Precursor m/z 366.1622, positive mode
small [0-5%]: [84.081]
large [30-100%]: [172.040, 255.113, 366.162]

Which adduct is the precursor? [M+H]+
Best-fit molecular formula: C21H20FN3O2
For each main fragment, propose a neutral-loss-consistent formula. 255.113 C15H15N2O2+; 172.040 C10H6NO2+
Give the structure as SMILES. c1cc(F)ccc1NC1CCN(C(=O)c2ccc(-c3cnco3)cc2)CC1
Instrument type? Bruker timsTOF Pro 2
Energy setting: 20 eV
CCS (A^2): 191.6
